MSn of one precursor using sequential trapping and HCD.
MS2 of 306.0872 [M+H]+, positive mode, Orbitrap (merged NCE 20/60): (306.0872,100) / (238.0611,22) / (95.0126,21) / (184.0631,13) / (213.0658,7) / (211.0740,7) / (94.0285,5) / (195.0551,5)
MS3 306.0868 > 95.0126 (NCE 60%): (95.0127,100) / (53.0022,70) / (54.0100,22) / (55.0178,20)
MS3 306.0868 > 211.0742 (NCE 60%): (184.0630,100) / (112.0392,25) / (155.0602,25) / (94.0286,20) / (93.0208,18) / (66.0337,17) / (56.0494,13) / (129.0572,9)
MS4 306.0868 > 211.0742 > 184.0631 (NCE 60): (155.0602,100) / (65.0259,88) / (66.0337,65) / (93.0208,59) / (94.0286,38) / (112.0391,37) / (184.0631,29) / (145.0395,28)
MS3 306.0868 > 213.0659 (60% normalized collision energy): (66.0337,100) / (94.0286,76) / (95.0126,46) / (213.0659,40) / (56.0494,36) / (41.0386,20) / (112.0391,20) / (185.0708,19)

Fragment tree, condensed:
C17H12N3O3+ -(C12H9N3O)-> C5H3O2+
Q: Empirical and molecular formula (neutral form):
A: C17H11N3O3
Q: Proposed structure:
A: O=C(Nc1cccc(-c2nc3ncccc3o2)c1)c1ccco1
